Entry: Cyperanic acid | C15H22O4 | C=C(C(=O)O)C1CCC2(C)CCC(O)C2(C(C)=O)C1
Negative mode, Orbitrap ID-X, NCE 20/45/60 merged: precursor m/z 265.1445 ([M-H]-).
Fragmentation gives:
mz = [265.1430, 247.1328, 203.1434, 57.0342, 59.0135, 221.1538, 81.0706, 165.1281, 161.0969, 71.0499]
ab = [1.000, 0.102, 0.095, 0.060, 0.056, 0.038, 0.029, 0.029, 0.023, 0.020]
